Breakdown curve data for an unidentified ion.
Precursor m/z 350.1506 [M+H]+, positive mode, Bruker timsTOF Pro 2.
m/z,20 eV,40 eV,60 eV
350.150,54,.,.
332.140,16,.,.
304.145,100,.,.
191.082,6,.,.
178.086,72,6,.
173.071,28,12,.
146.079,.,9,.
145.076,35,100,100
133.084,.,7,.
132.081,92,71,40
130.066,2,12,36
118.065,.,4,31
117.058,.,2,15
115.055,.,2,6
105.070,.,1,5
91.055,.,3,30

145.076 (C9H9N2+) becomes the base peak at high energy, while 304.145 (C19H18N3O+) holds that role at low energy.
FORMULA: C20H19N3O3
SMILES: Cn1nc(CC(=O)N2Cc3ccccc3CC2C(=O)O)c2ccccc21
